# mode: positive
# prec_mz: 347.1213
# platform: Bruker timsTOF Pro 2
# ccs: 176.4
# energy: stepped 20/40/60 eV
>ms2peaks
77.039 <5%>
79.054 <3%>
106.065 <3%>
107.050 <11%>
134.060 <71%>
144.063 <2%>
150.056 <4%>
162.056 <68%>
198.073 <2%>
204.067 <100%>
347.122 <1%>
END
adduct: [M+H]+
candidate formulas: C18H16F2N2O3 (+3.2 ppm), C10H21ClF2N6OS (-4.0 ppm), C26H15F (-5.1 ppm), C13H17ClF2N6O (+5.7 ppm), C15H23ClN2O3S (+6.4 ppm); 90 CHNOPSFCl formulas within 10 ppm
formula: C18H16F2N2O3
fragments: 204.067 C11H10NO3+; 134.060 C8H8NO+; 107.050 C7H7O+; 77.039 C6H5+
diagnostic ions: 77.039 = phenyl
rdbe: 11
smiles: CN(C(=O)CCN1C(=O)COc2ccccc21)c1cc(F)ccc1F
